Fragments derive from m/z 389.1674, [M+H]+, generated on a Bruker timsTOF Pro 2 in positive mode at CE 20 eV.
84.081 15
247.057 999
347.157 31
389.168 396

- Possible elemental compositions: C21H22F2N2O3 (+0.7 ppm), C16H26ClFN6S (-2.8 ppm), C20H30ClFO2S (-9.7 ppm); 111 CHNOPSFCl formulas within 10 ppm
- What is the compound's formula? C21H22F2N2O3
- Connectivity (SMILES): COc1ccc(-c2ccc(C(=O)N3CCC(NC(C)=O)CC3)c(F)c2)c(F)c1
